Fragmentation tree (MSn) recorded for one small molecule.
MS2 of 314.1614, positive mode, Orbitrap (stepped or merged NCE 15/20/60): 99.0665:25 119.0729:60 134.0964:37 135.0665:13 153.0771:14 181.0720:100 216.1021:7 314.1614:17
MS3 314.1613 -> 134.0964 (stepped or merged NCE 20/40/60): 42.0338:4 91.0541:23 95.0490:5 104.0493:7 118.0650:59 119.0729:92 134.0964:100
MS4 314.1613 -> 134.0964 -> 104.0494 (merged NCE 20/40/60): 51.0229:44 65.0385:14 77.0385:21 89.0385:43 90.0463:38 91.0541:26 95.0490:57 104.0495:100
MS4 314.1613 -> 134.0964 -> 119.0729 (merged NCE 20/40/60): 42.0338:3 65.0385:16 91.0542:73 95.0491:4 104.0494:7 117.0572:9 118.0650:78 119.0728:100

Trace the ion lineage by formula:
C16H20N5O2+ -(C7H8N4O2)-> C9H12N+ -(C2H6)-> C7H6N+
C16H20N5O2+ -(C7H8N4O2)-> C9H12N+ -(CH3)-> C8H9N+
{"adduct": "[M+H]+", "formula": "C16H19N5O2", "smiles": "Cc1nc(NC(=O)C2CC(=O)N(c3ccccc3CC)C2)n[nH]1"}
